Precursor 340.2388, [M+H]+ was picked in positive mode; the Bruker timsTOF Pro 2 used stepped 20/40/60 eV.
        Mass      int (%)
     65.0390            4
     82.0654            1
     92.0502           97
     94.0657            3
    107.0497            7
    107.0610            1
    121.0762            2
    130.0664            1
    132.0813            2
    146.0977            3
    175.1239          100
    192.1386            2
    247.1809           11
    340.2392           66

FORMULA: C21H29N3O
SMILES: CC(CCc1ccc(O)cc1)NC1CCN(Cc2cccnc2)CC1
